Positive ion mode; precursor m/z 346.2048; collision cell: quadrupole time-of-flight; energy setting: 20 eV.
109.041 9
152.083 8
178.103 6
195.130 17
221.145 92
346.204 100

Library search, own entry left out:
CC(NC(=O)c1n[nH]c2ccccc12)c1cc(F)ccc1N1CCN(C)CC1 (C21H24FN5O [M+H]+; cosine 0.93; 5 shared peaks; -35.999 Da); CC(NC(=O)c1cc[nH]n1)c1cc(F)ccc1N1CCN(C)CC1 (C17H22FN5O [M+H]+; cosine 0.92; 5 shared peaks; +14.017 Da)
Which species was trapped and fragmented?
[M+H]+
Molecular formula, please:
C18H24FN5O
Give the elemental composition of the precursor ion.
C18H25FN5O+
Identify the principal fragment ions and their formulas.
221.145 C13H18FN2+, 195.130 C11H16FN2+, 109.041 C5H5N2O+
Identify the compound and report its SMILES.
Cc1[nH]ncc1C(=O)NC(C)c1cc(F)ccc1N1CCN(C)CC1
Name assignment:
N-{1-[5-fluoro-2-(4-methylpiperazin-1-yl)phenyl]ethyl}-5-methyl-1H-pyrazole-4-carboxamide
